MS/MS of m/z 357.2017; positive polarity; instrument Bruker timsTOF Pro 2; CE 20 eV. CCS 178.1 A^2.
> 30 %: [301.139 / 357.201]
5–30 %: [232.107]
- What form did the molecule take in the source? [M+H]+
- Calc. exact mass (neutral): 356.1936
- Possible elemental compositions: C13H24F4N6O (-1.0 ppm), C12H29ClN6O4 (+1.5 ppm), C18H26F6 (+1.6 ppm), C16H23F3N6 (+2.2 ppm), C17H29ClN4O2 (-9.8 ppm); 47 CHNOPSFCl formulas within 10 ppm
- Molecular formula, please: C16H23F3N6
- Major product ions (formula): 301.139 C12H16F3N6+, 232.107 C10H13F3N3+
- Compound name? 1-[(1-tert-butyl-1H-1,2,4-triazol-5-yl)methyl]-3-[5-(trifluoromethyl)-1H-imidazol-2-yl]piperidine
- Elucidated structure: CC(C)(C)n1ncnc1CN1CCCC(c2ncc(C(F)(F)F)[nH]2)C1
